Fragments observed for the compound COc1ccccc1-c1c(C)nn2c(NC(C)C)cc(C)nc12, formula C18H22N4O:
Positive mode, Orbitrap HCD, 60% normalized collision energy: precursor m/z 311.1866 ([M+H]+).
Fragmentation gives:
184.087:24
185.095:54
197.094:20
213.090:42
237.113:22
239.093:36
253.108:31
254.116:100
